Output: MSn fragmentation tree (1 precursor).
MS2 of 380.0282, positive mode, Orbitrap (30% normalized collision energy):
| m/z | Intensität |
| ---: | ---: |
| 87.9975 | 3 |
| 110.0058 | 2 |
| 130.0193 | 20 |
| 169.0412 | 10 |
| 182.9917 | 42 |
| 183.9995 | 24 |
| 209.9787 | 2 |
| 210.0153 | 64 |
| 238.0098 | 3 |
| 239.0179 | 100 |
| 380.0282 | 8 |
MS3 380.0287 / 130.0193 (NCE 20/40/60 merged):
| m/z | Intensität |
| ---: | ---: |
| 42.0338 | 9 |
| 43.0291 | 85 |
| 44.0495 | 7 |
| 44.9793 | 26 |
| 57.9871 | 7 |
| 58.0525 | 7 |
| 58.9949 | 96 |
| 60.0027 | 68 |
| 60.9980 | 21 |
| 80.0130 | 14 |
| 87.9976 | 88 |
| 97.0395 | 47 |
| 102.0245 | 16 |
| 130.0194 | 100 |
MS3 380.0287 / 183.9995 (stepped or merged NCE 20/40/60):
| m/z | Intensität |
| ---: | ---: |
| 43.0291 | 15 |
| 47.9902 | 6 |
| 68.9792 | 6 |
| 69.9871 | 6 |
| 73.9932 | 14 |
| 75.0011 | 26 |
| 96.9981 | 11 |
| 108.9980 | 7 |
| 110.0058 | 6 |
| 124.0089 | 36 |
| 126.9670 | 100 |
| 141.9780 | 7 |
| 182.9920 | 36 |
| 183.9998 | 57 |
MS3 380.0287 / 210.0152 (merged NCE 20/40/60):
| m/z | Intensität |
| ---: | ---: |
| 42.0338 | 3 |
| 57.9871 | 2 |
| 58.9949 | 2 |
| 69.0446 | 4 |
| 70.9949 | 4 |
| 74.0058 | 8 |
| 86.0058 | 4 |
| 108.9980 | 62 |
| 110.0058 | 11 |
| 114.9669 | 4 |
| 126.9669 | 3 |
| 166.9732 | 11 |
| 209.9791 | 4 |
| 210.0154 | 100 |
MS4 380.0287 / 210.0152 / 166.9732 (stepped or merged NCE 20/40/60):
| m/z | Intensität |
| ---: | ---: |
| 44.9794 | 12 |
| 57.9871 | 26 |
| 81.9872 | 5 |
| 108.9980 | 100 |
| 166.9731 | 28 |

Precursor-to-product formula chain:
C16H15ClN3O2S2+, minus C10H9ClO2 gives C6H6N3S2+
C16H15ClN3O2S2+, minus C8H7ClO2 gives C8H8N3S2+, minus C2H5N gives C6H3N2S2+
{"adduct": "[M+H]+", "formula": "C16H14ClN3O2S2", "smiles": "Cc1cc(Cl)ccc1OC(C)C(=O)Nc1nnc(-c2cccs2)s1"}
